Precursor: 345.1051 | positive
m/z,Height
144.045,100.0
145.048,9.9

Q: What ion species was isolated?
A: [M+H]+
Q: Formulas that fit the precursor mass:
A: C11H14F2N8OS (-0.3 ppm), C18H14F2N2O3 (+1.7 ppm), C14H21N2O4PS (+5.4 ppm), C13H23ClF2N2S2 (+5.5 ppm), C15H24Cl2F2S (+10.0 ppm); 92 CHNOPSFCl formulas within 10 ppm
Q: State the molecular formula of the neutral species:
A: C18H14F2N2O3
Q: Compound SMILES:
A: COC(=O)C(NC(=O)c1cccc2[nH]ccc12)c1cc(F)ccc1F
Q: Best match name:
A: methyl 2-(2,5-difluorophenyl)-2-[(1H-indol-4-yl)formamido]acetate
Q: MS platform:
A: Bruker timsTOF Pro 2
Q: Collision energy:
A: 20 eV
Q: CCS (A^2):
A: 175.8
